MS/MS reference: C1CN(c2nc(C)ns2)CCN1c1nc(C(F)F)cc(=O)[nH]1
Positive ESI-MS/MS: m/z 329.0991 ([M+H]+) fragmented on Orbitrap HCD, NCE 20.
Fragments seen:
m/z | rel_int | annotation
:--- | :--- | :---
142.0433 | 2 | C5H8N3S+
188.0628 | 9 | C7H8F2N3O+
329.0986 | 100 | C12H15F2N6OS+
